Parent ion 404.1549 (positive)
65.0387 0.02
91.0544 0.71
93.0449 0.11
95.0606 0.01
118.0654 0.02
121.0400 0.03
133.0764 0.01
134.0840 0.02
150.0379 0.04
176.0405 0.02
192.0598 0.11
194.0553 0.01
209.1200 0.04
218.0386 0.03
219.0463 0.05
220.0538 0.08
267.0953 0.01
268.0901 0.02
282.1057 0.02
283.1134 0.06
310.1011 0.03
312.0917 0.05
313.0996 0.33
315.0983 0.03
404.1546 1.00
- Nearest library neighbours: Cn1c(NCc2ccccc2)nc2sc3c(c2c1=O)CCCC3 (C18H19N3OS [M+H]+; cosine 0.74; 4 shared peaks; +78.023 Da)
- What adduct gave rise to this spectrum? [M+H]+
- Neutral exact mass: 403.1467
- Identify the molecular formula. C22H21N5OS
- Product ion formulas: 313.0996 C15H15N5OS+; 312.0917 C15H14N5OS+; 310.1011 C17H16N3OS+; 220.0538 C10H10N3OS+; 219.0463 C10H9N3OS+; 192.0598 C9H10N3S+; 93.0449 C5H5N2+; 91.0544 C7H7+
- Neutral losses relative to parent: C7H8 (toluene) to 312.0917
- What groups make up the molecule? amide; benzene ring; thiazole
- Deduced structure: Cc1cnc(C(=O)Nc2nc(-c3cc(C)n(Cc4ccccc4)c3C)cs2)cn1
- Instrument: Bruker timsTOF Pro 2
- CE: 20/40/60 eV combined
- CCS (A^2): 205.6
